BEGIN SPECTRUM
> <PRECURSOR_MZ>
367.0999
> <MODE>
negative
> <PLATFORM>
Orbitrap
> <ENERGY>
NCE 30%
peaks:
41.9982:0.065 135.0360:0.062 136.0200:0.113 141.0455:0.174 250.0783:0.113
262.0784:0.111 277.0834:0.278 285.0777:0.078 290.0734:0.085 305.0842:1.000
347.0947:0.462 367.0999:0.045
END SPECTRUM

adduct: [M-H]-
neutral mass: 368.1085
neutral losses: FH (hydrogen fluoride) to 347.0947
diagnostic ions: 41.9982 = cyanate
formula: C19H14F2N4O2
smiles: Cc1nnc(-c2cc3ccccc3n2CC(=O)Nc2ccc(F)cc2F)o1
